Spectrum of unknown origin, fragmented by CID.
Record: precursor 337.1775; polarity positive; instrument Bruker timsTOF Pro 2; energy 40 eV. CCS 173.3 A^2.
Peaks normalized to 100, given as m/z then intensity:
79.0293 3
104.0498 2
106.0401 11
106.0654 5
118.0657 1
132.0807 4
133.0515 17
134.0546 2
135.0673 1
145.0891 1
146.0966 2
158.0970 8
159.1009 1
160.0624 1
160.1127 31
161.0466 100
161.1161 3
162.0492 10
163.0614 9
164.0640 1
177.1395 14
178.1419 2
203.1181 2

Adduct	[M+H]+
Formula	C18H20N6O
Smiles	O=C(Cc1nc2ncccn2n1)NCC1CCN(c2ccccc2)C1
